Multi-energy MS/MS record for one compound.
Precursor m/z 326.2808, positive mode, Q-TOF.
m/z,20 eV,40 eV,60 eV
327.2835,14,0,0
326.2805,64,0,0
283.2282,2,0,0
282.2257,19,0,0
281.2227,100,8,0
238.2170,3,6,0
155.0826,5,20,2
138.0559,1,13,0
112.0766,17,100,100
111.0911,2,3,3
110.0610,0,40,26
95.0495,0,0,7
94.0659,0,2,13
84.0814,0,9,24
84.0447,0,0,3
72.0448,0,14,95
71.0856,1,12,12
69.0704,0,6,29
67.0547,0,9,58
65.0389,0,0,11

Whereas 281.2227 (C16H29N2O2+) is the most intense fragment under gentle conditions, 112.0766 (C6H10NO+) prevails under harsh ones.
adduct: [M+H]+
formula: C18H35N3O2
smiles: CC(C)CC(NC(=O)C1CCN(C(=O)N(C)C)CC1)C(C)(C)C
